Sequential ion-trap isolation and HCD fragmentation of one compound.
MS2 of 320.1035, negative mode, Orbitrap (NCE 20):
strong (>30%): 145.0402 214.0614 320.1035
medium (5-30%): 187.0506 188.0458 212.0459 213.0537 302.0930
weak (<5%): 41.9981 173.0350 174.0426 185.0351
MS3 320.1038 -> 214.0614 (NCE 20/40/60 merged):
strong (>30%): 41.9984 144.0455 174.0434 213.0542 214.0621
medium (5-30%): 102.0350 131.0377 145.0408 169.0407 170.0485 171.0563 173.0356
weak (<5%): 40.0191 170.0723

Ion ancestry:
C18H14N3O3- -(C7H6O)-> C11H8N3O2-
Selected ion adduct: [M-H]-. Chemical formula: C18H15N3O3. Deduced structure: O=C(NC1COc2ccccc2C1)c1n[nH]c(=O)c2ccccc12.
